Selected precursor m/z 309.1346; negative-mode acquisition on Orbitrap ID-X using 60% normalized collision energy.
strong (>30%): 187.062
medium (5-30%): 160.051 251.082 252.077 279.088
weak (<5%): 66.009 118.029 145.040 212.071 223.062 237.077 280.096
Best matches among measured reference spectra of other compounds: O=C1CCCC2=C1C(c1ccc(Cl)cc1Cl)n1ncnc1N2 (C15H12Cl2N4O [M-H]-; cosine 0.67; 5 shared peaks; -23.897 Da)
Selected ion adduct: [M-H]-
Which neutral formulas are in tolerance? C12H18F4N4O (+0.7 ppm), C14H22ClF3N2 (-1.6 ppm), C10H23FN6S2 (+2.9 ppm), C17H18N4O2 (-3.5 ppm), C10H23N4O5P (+4.1 ppm); 17 CHNOPSFCl formulas within 5 ppm
Which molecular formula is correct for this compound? C17H18N4O2
Q: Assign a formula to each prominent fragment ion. 279.088 C15H11N4O2-, 252.077 C14H10N3O2-, 251.082 C15H11N2O2-, 187.062 C9H7N4O-, 160.051 C8H6N3O-
Structure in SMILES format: CCOc1ccc(C2C3=C(CCCC3=O)Nc3ncnn32)cc1
